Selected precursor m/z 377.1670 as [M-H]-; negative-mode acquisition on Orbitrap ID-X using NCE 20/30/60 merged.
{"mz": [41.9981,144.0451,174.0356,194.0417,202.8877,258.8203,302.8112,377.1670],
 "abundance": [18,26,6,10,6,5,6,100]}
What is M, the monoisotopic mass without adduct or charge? 378.1755
Annotated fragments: 194.0417 C10H6F2NO-, 174.0356 C10H5FNO-, 144.0451 C9H6NO-, 41.9981 CNO-
Which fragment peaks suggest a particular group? 41.9981 = cyanate
Give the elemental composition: C20H24F2N2O3
Predicted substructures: amide, alcohol, benzene ring, pyridine
Assigned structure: c1(OC(F)F)ccc2cc(C(=O)NC3CCC(C(C)(C)O)CC3)cnc2c1
Chemical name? HPGDS inhibitor 2
